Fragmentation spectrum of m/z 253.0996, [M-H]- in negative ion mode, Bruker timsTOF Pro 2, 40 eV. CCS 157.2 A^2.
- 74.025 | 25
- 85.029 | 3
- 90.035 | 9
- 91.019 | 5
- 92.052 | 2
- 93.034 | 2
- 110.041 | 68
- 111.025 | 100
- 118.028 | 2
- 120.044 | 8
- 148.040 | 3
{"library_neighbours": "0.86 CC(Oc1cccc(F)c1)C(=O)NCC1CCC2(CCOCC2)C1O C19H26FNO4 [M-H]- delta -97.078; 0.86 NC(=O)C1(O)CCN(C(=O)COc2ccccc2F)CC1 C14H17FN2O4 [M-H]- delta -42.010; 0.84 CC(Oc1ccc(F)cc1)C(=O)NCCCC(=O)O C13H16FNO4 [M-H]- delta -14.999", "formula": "C12H15FN2O3", "fragments": "148.040 C8H6NO2-, 120.044 C7H6NO-, 111.025 C6H4FO-, 91.019 C6H3O-, 85.029 C4H5O2-, 74.025 C2H4NO2-", "smiles": "CC(CC(N)=O)NC(=O)COc1ccccc1F", "name": "3-[2-(2-fluorophenoxy)acetamido]butanamide"}
